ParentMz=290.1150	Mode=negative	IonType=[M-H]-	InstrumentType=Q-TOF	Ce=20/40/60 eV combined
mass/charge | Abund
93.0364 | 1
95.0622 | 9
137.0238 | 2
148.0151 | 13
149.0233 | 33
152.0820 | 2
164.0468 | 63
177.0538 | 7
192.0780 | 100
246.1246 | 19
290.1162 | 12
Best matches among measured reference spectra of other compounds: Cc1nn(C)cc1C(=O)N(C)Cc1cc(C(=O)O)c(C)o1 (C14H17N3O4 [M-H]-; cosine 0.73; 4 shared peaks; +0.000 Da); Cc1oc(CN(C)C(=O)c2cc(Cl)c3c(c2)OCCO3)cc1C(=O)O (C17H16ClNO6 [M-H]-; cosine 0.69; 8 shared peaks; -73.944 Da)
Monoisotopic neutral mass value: 291.1219
Top-ranked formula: C14H17N3O4
What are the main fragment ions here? 246.1246 C13H16N3O2-, 149.0233 C8H5O3-, 95.0622 C5H7N2-
SMILES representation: CCn1cc(C(=O)N(C)Cc2cc(C(=O)O)c(C)o2)cn1
